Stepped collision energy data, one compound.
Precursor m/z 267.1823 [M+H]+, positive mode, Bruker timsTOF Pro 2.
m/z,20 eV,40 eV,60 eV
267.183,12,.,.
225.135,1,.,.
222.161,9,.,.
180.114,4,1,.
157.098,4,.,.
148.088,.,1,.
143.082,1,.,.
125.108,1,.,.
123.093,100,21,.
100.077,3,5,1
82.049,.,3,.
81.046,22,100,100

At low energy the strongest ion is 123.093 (C7H11N2+), but at high energy 81.046 (C4H5N2+) outgrows it.
Which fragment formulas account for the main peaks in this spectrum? 123.093 C7H11N2+; 81.046 C4H5N2+. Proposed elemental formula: C13H22N4O2. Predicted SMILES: O(C)C1CC(C(N)=O)N(Cc2ccnn2C(C)C)C1. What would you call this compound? (2S,4S)-4-methoxy-1-{[1-(propan-2-yl)-1H-pyrazol-5-yl]methyl}pyrrolidine-2-carboxamide.
